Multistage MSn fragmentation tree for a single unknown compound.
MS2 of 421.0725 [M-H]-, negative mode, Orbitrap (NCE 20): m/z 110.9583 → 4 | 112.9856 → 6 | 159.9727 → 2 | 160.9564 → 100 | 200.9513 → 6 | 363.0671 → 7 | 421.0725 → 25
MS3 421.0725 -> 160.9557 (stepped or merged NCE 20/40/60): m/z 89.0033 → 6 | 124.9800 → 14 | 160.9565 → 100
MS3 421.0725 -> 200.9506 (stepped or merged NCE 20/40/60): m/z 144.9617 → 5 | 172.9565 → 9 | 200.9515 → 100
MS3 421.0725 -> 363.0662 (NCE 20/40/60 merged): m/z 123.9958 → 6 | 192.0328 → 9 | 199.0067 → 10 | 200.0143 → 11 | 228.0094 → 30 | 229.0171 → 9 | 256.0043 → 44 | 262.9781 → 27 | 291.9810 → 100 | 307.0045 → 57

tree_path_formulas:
C20H19Cl2N2O4- -(C14H16N2O3)-> C6H3Cl2O-
C20H19Cl2N2O4- -(C12H16N2O2)-> C8H3Cl2O2-
C20H19Cl2N2O4- -(C2H2O2)-> C18H17Cl2N2O2-
From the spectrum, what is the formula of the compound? C20H20Cl2N2O4. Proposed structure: CN1C(=O)C(C)(C)COc2cc(NC(=O)COc3ccc(Cl)cc3Cl)ccc21.
